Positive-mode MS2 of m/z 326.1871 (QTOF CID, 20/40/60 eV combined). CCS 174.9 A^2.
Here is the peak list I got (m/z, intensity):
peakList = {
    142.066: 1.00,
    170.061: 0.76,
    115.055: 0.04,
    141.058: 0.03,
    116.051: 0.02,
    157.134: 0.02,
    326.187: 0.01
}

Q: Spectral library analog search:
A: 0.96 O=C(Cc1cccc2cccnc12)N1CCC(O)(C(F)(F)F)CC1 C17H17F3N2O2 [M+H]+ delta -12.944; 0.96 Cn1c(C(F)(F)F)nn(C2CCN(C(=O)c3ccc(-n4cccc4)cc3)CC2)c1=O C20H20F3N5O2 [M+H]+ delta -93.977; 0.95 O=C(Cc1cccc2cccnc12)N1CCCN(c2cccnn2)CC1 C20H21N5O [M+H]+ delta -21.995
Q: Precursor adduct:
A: [M+H]+
Q: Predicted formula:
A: C19H23N3O2
Q: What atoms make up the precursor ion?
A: C19H24N3O2+
Q: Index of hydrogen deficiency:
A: 10
Q: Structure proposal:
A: C1CN(C(=O)Cc2cccc3cccnc23)CCC1CC(=O)NC
